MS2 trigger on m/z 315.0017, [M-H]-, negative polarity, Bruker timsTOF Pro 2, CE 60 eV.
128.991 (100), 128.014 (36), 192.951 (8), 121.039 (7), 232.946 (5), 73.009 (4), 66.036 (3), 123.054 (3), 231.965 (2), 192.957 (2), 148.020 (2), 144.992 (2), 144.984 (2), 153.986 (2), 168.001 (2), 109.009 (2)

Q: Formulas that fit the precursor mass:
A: C7H13ClF3O6P (-0.2 ppm), C14H14Cl2O2S (-0.6 ppm), C12H10ClFN2O3S (+1.6 ppm), C8H9ClF3N4O2P (-4.4 ppm), C12H13Cl2F3S (+7.2 ppm); 97 CHNOPSFCl formulas within 10 ppm
Q: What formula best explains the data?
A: C12H10ClFN2O3S
Q: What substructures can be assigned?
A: sulfone; benzene ring; aryl fluoride; aryl chloride
Q: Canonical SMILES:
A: O=S(=O)(Cc1nc(C2CC2)no1)c1ccc(F)c(Cl)c1
